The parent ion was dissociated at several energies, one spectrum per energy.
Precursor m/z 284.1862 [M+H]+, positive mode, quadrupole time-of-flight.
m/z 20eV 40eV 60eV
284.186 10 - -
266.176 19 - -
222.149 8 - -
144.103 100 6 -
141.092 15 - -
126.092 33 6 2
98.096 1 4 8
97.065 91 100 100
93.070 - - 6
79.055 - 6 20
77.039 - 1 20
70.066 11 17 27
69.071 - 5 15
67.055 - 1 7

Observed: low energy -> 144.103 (C7H14NO2+) base peak; high energy -> 97.065 (C6H9O+) base peak.
Question: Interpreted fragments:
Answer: 266.176 C15H24NO3+, 144.103 C7H14NO2+, 141.092 C8H13O2+, 126.092 C7H12NO+, 97.065 C6H9O+, 79.055 C6H7+, 77.039 C6H5+, 70.066 C4H8N+
Question: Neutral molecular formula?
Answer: C15H25NO4
Question: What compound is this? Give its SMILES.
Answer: CC(CN(C(=O)C1C(C)OC(C)C1C)C1CC1)C(=O)O
